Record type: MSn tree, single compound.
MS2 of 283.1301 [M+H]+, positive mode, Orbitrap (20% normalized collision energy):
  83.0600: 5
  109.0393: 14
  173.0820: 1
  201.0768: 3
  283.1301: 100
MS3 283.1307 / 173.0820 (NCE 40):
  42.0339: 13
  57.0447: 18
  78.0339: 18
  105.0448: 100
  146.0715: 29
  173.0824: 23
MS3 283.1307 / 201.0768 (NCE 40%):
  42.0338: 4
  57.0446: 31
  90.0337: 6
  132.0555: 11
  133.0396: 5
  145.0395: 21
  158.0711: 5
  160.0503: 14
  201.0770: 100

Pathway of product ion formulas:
C14H15N6O+, minus C5H6N2O gives C9H9N4+
C14H15N6O+, minus C4H6N2 gives C10H9N4O+
Formula	C14H14N6O
Smiles	Cc1nc(-c2cccc(NC(=O)c3cnn(C)c3)c2)n[nH]1
